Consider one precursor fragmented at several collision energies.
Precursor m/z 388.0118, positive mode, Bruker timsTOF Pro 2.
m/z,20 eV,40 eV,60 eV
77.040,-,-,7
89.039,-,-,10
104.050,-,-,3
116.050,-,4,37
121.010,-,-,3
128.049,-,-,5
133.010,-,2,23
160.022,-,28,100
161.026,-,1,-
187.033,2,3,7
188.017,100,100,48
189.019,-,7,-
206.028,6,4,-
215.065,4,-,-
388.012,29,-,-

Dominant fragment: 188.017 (C10H6NOS+) at low energy, 160.022 (C9H6NS+) at high energy.
1. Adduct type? [M+H]+
2. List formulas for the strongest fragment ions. 188.017 C10H6NOS+; 160.022 C9H6NS+
3. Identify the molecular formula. C17H14BrN3OS
4. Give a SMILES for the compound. CCN(C(=O)c1csc(-c2ccccc2)n1)c1ccc(Br)cn1
5. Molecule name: N-(5-bromopyridin-2-yl)-N-ethyl-2-phenyl-1,3-thiazole-4-carboxamide
